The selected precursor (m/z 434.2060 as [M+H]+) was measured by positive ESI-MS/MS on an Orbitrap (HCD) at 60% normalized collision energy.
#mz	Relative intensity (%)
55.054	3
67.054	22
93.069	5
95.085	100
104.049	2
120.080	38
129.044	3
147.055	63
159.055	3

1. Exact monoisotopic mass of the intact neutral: 433.2002
2. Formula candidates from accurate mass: C20H27F4N3O3 (-0.3 ppm), C19H28N7O3P (-0.9 ppm), C25H27N3O4 (-3.3 ppm); 65 CHNOPSFCl formulas within 5 ppm
3. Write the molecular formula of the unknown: C25H27N3O4
4. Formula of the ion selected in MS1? C25H28N3O4+
5. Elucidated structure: O=C(NC(Cc1ccccc1)C(=O)O)C1CCC(Cn2cnc3ccccc3c2=O)CC1
